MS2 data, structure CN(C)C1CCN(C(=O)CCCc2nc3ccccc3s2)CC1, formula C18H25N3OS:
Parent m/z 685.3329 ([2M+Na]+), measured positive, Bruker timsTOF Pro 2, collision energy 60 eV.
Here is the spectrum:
mz,intensity,formula
136.0506,106,
176.0516,23,
204.0482,362,C11H10NOS+
354.1608,999,C18H25N3NaOS+
CCS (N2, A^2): 262.5
